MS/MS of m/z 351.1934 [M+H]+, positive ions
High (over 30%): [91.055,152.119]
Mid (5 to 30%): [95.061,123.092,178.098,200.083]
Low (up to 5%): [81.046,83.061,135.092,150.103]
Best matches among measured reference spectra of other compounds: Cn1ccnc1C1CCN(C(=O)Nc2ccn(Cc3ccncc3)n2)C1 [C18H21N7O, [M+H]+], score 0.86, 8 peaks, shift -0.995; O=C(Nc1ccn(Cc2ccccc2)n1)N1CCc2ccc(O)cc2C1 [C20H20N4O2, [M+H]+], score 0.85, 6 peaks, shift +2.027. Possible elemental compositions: C13H27ClF4N4 (+0.2 ppm), C19H22N6O (+1.8 ppm), C11H23FN8O4 (+10.0 ppm); 43 CHNOPSFCl formulas within 10 ppm. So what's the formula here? C19H22N6O. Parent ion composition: C19H23N6O+. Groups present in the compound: urea, benzene ring, piperidine, imidazole, pyrazole. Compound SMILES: O=C(Nc1ccn(Cc2ccccc2)n1)N1CCCC(c2ncc[nH]2)C1. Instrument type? Bruker timsTOF Pro 2. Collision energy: 40 eV. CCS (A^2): 184.8.
